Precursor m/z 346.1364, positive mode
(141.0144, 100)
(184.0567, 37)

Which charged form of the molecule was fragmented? [M+H]+
Proposed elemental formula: C18H17F2N3O2
Identify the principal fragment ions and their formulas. 184.0567 C9H8F2NO+, 141.0144 C7H3F2O+
Predicted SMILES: Cc1nn(CCNC(=O)c2c(F)cccc2F)c(C)c1-c1ccco1
Which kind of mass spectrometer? Orbitrap ID-X
Energy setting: NCE 60%
